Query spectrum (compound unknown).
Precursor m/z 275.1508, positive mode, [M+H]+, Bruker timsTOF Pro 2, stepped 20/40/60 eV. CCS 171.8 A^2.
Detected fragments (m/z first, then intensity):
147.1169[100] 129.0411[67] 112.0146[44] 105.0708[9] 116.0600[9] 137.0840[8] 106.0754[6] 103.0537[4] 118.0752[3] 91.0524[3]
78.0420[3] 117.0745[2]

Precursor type [M+H]+; M(neutral) = 275.1508 - 1.0073 = 274.1435 Da.
Note: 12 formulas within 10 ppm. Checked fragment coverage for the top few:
C14H18N4O2 +2.0 ppm, 92%
C11H19FN4O3 -2.2 ppm, 91%
C12H23N2O3P -4.0 ppm, 91%
C9H18F4N4O +6.7 ppm, 88%
Tie-break: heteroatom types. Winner C14H18N4O2 (+2.0 ppm, RDBE 8); runner-up C11H19FN4O3 needs more element kinds.
Annotated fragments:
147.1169 C11H15+, loss of C3H4N4O2
129.0411 C3H5N4O2+, loss of C11H14
112.0146 C3H2N3O2+, loss of C11H17N
105.0708 C8H9+, loss of C6H10N4O2
103.0537 C8H7+, loss of C6H12N4O2
Fragment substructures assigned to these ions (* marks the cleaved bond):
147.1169 *C(C)c1ccc(C(C)C)cc1
129.0411 *NC(=O)c1nc(=O)[nH][nH]1
112.0146 *C(=O)c1nc(=O)[nH][nH]1
Formula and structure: C14H18N4O2; CC(C)c1ccc(C(C)NC(=O)c2nc(=O)[nH][nH]2)cc1
